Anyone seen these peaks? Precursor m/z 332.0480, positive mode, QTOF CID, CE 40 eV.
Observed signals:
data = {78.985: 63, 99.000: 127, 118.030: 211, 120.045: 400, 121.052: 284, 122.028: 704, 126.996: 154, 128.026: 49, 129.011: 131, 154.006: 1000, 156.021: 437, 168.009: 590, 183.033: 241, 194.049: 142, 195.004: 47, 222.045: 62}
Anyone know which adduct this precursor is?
[M+H]+
Major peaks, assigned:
183.033 C8H8ClN2O+, 129.011 C6H6ClO+, 122.028 C3H8NO2S+, 78.985 CH3O2S+
MolecularFormula:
C12H14ClN3O4S
Substructure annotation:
methoxy; sulfonamide; benzene ring; aryl chloride
SMILES:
COc1c(Cl)cccc1-c1noc(C(C)NS(C)(=O)=O)n1
